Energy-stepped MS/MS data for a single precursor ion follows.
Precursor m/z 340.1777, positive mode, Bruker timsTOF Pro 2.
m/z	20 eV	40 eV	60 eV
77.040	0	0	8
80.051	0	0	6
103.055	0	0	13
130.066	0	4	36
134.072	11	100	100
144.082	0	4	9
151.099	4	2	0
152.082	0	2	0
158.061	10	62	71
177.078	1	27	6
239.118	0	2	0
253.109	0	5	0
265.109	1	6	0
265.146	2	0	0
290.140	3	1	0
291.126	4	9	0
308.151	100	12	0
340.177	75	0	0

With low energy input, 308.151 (C17H18N5O+) is the prominent product ion; with high energy input, 134.072 (C7H8N3+) is.
Q: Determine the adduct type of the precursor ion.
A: [M+H]+
Q: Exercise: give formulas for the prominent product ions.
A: 308.151 C17H18N5O+, 177.078 C8H9N4O+, 158.061 C10H8NO+, 134.072 C7H8N3+, 130.066 C9H8N+
Q: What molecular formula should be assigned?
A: C18H21N5O2
Q: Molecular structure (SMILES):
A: C1Cc2nc(COC)nn2CC1NC(=O)c1c[nH]c2cc(C)ccc12
